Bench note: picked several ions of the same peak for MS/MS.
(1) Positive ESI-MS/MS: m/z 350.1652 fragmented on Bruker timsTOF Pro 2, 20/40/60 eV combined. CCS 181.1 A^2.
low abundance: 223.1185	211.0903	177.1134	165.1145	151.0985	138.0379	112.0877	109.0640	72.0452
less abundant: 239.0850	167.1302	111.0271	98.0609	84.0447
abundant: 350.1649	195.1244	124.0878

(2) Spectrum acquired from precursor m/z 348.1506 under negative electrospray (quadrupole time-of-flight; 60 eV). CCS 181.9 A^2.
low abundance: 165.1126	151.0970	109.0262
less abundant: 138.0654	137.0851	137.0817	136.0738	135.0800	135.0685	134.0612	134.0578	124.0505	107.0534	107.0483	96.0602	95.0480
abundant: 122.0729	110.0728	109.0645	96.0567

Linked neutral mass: 349.1579 from 350.1652 as [M+H]+; 349.1579 from 348.1506 as [M-H]-
Which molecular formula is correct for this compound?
C16H23N5O2S
Which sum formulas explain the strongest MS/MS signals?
from the [M+H]+ precursor, 239.0850 C11H15N2O2S+; 195.1244 C9H15N4O+; 167.1302 C8H15N4+; 124.0878 C6H10N3+; 111.0271 C6H7S+
Deduced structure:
CCc1n[nH]c(C2CN(CC(=O)NCCc3ccsc3)CCO2)n1
